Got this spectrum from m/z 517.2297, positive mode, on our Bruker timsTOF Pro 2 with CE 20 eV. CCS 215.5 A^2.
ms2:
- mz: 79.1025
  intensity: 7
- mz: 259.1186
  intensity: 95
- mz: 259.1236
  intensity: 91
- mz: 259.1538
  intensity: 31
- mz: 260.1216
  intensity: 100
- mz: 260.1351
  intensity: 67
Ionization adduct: [2M+H]+
exact_mass_neutral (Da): 258.1117
Formula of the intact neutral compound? C13H14N4O2
Sum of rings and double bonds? 9
